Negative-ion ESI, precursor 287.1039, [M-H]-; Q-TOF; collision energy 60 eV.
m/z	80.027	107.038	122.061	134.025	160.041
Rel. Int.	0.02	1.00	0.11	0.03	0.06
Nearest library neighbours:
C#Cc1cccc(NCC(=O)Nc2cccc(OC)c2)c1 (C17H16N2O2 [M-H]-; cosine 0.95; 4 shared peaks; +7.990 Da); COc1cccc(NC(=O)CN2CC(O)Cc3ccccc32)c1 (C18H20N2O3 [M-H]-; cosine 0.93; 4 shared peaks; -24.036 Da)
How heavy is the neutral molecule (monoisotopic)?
288.1110
Possible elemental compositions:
C15H16N2O4 (+0.6 ppm), C8H16N8O2S (-1.8 ppm), C13H15F3N2O2 (+9.1 ppm), C10H22FO6P (-9.1 ppm); 38 CHNOPSFCl formulas within 10 ppm
What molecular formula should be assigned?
C15H16N2O4
Compound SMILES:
COc1cccc(NC(=O)CCNC(=O)c2ccoc2)c1
What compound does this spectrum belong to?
3-[(furan-3-yl)formamido]-N-(3-methoxyphenyl)propanamide
